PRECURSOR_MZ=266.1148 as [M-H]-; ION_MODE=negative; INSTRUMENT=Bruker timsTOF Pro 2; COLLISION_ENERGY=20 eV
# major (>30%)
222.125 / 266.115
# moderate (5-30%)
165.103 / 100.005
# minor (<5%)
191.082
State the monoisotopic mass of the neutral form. 267.1219. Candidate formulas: C12H17N3O4 (+0.6 ppm), C10H19F2N3OS (+1.4 ppm), C9H18FN3O5 (-3.6 ppm), C11H22ClNO4 (-6.2 ppm); 16 CHNOPSFCl formulas within 10 ppm. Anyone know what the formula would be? C12H17N3O4. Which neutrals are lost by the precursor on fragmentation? CO2 (carbon dioxide) to 222.125; C2H5NO2 (glycine) to 191.082. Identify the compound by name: 2-[(2-tert-butyl-4-methyl-6-oxo-1,6-dihydropyrimidin-5-yl)formamido]acetic acid. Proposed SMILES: Cc1nc(C(C)(C)C)[nH]c(=O)c1C(=O)NCC(=O)O.
